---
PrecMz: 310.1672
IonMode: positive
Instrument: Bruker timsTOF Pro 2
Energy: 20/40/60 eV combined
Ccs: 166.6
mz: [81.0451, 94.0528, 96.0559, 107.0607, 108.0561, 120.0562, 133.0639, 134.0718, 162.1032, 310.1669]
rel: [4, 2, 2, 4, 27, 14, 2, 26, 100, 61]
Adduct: [M+H]+
Precursor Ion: C17H20N5O+
Fragments: 162.1032 C9H12N3+; 134.0718 C7H8N3+; 108.0561 C5H6N3+
Formula: C17H19N5O
Groups: aniline nitrogen, benzene ring, piperidine
Smiles: c1(N(C)C2CCCN(c3cccnn3)C2)nc2ccccc2o1
